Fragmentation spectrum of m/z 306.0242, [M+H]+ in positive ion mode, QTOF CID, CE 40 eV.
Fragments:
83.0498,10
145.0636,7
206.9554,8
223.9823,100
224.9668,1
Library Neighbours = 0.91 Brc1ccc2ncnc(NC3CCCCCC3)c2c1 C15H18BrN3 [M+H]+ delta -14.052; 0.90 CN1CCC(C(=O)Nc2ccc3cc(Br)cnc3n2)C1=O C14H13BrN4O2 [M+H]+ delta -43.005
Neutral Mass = 305.0164
Formula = C13H12BrN3O
Fragments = 223.9823 C8H7BrN3+, 206.9554 C8H4BrN2+, 83.0498 C5H7O+
Smiles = CC1CC1C(=O)Nc1ccc2cc(Br)cnc2n1
